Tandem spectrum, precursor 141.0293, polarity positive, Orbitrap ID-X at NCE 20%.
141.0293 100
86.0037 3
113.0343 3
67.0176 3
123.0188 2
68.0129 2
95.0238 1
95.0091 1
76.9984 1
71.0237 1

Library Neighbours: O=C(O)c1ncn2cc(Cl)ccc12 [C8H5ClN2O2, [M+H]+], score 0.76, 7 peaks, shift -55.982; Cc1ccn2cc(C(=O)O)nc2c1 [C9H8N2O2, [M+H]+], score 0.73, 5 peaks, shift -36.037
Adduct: [M+H]+
Formula: C5H4N2O3
Precursor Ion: C5H5N2O3+
Smiles: O=C(O)c1n[nH]ccc1=O
